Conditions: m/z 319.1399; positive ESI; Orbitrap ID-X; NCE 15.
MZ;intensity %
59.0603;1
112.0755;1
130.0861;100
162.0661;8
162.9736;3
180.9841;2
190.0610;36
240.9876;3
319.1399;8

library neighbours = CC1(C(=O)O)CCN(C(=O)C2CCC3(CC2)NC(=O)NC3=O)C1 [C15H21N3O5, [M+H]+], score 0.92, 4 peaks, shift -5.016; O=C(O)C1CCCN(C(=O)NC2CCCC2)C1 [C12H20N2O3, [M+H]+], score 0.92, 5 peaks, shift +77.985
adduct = [M+H]+
formula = C15H18N4O4
fragments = 190.0610 C9H8N3O2+, 162.0661 C8H8N3O+, 130.0861 C6H12NO2+
groups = carboxylic acid; amide; piperidine; pyrazole; pyrimidine
smiles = Cc1nc2cc[nH]n2c(=O)c1CC(=O)N1CCCC(C(=O)O)C1
